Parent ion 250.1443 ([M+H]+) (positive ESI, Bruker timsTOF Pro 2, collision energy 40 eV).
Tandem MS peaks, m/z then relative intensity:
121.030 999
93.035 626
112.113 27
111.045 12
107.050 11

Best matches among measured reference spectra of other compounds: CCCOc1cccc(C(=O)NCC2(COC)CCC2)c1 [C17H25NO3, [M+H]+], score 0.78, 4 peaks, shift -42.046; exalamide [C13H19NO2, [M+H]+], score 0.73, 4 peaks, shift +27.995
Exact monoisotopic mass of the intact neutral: 249.1365
Candidate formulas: C14H19NO3 (+2.1 ppm), C11H20FNO4 (-2.5 ppm), C8H20N5O2P (+6.3 ppm); 8 CHNOPSFCl formulas within 10 ppm
Which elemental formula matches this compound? C14H19NO3
Output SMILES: CC1CCCN(C(=O)c2cccc(O)c2)C1CO
